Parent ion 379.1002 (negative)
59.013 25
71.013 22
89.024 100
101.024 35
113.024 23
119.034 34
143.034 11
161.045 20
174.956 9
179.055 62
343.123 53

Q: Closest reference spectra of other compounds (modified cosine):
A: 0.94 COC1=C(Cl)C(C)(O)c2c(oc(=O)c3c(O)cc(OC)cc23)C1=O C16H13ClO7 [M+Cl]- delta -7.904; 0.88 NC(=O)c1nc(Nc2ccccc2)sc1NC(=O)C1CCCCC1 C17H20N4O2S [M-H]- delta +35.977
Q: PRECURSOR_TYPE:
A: [M+Cl]-
Q: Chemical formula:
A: C12H24O11
Q: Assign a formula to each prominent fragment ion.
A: 343.123 C12H23O11-, 179.055 C6H11O6-, 119.034 C4H7O4-, 101.024 C4H5O3-, 89.024 C3H5O3-
Q: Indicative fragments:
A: 113.024 = hexuronic-acid or hexose ring fragment; 59.013 = acetate or sugar cross-ring ion
Q: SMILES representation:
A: C(O)(C(O)CO)C(OC1OC(CO)C(O)C(O)C1O)C(O)CO
Q: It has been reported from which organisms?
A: Helianthus annuus
Q: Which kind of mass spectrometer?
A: Orbitrap ID-X
Q: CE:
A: NCE 30%
